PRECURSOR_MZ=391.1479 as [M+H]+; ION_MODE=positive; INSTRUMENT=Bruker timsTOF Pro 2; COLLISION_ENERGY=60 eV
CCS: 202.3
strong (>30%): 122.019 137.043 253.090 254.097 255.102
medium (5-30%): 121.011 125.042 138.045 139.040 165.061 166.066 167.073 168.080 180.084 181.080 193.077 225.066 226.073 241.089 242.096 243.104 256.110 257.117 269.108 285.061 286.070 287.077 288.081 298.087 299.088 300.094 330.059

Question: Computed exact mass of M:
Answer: 390.1402
Question: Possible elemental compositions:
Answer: C23H22N2O2S (+1.1 ppm), C17H24F2N2O4S (-4.8 ppm), C14H21F2N6O3P (+6.5 ppm), C17H20FN6O2P (+9.4 ppm); 141 CHNOPSFCl formulas within 10 ppm
Question: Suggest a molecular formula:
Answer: C23H22N2O2S
Question: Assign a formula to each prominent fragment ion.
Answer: 254.097 C19H12N+, 253.090 C19H11N+, 122.019 C7H6S+
Question: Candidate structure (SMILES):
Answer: CCN1CC(=Cc2ccc(SC)cc2)c2nc3ccccc3c(C(=O)O)c2C1
